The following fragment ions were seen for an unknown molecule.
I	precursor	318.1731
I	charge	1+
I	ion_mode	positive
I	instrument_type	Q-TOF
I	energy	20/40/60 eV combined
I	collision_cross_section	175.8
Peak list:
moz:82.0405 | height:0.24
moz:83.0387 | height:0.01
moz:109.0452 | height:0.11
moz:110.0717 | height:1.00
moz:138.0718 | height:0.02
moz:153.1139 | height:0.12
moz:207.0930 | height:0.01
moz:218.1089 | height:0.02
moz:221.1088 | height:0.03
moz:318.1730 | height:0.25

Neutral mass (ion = [M+H]+): 318.1731 - 1.0073 = 317.1658 Da.
Searched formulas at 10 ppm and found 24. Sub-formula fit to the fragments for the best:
C13H21F2N5O2 -1.6 ppm, 95%
C16H20FN5O +2.0 ppm, 99%
C14H25FN3O2P -3.2 ppm, 98%
C15H24FNO5 +6.2 ppm, 95%
Result: C16H20FN5O explains the most MS/MS signal at +2.0 ppm, RDBE 9.
Key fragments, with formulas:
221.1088 C12H14FN2O+, loss of C4H7N3
153.1139 C7H13N4+, loss of C9H8FNO
110.0717 C5H8N3+, loss of C11H13FN2O
109.0452 C7H6F+, loss of C9H15N5O; fluorobenzyl
82.0405 C3H4N3+, loss of C13H17FN2O
Bond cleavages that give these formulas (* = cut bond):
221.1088 *CNC1CCN(Cc2ccc(F)cc2)C1=O
153.1139 *CC(*)NCc1cnn(CC)n1
110.0717 *Cc1cnn(CC)n1
109.0452 *Cc1ccc(F)cc1
Answer: C16H20FN5O, c1nn(CC)nc1CNC1CCN(Cc2ccc(F)cc2)C1=O
